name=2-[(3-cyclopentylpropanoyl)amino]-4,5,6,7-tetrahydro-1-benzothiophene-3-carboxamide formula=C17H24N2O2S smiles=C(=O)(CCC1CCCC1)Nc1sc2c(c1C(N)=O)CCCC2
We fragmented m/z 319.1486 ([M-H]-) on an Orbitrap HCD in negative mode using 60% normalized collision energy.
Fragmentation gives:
ABUNDANT [>30%]: 41.9980, 125.0423, 152.0530, 161.0711, 178.0322
LESS ABUNDANT [5-30%]: 140.1073, 144.0448, 150.0010, 150.0374, 151.0453, 157.0685, 301.1371
LOW ABUNDANCE [<5%]: 133.0400, 134.0604, 195.0587, 273.1053
